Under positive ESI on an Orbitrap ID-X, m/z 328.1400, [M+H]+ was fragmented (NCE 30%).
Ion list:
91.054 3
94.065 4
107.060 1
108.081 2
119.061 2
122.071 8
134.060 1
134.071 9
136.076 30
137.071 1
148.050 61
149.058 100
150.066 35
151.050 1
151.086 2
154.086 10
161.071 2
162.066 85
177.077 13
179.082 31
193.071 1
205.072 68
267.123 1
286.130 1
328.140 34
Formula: C16H17N5O3
Groups: imide; urea
Smiles: CC1(c2cnccn2)NC(=O)N(Cc2noc3c2CCCC3)C1=O
